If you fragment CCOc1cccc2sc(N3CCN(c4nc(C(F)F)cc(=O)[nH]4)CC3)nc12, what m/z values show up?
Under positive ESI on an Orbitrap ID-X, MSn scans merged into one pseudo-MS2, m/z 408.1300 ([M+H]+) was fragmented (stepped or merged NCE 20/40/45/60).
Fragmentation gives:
Peak m/z: 408.1296 188.0629 221.0743 214.0786 193.0429 191.0272 69.0446 145.0206 192.0350 179.0272 120.0254
relative abundance: 100 42 20 18 14 6 5 4 4 3 2
